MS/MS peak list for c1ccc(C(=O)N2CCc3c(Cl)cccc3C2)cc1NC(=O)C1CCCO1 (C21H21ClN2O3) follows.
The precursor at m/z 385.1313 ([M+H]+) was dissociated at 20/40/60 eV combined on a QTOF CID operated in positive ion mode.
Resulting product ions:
[92.050, 48] = C6H6N+;
[120.045, 142] = C7H6NO+;
[176.027, 42] = C10H7ClN+;
[190.087, 36] = C11H12NO2+;
[194.038, 58] = C10H9ClNO+;
[218.082, 307] = C12H12NO3+;
[287.095, 459] = C16H16ClN2O+;
[385.132, 1000] = C21H22ClN2O3+
